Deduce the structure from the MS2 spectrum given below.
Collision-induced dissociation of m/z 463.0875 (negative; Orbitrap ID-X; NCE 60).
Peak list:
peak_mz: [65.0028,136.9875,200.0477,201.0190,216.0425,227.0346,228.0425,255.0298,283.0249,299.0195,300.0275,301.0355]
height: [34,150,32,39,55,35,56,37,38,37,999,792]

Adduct [M-H]- -> M = 463.0875 + 1.0073 = 464.0948 Da
My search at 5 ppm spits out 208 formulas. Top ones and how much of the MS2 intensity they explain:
C13H15F3N10O4S -0.6 ppm, 100%
C21H19F3N4OS2 -1.0 ppm, 100%
C21H20O12 -1.5 ppm, 100%
Candidate C21H20O12 preferred (-1.5 ppm, RDBE 12); candidates such as C13H15F3N10O4S achieve the same coverage only with more heteroatom kinds.
MS2 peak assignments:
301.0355 C15H9O7-, loss of an anhydrohexose (C6H10O5)
300.0275 C15H8O7-, loss of C6H11O5
299.0195 C15H7O7-, loss of C6H12O5
283.0249 C15H7O6-, loss of a hexose (C6H12O6)
255.0298 C14H7O5-, loss of C7H12O7
201.0190 C11H5O4-, loss of C10H14O8
65.0028 C4HO-, loss of C17H18O11
Give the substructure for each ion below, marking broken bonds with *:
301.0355 *Oc1cc2oc(-c3ccc(O)c(O)c3)cc(=O)c2c(O)c1O
300.0275 *Oc1cc2oc(-c3ccc(O)c(O)c3)cc(=O)c2c(O)c1O
299.0195 *Oc1cc2oc(-c3ccc(O)c(O)c3)cc(=O)c2c(O)c1O
283.0249 *c1cc2oc(-c3ccc(O)c(O)c3)cc(=O)c2c(O)c1O
Biosynthetic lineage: Shikimates and Phenylpropanoids; Flavonoids
This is 6-Hydroxyluteolin 7-glucoside (C21H20O12): C1(O)C(Oc2cc3oc(-c4ccc(O)c(O)c4)cc(=O)c3c(O)c2O)OC(CO)C(O)C1O
A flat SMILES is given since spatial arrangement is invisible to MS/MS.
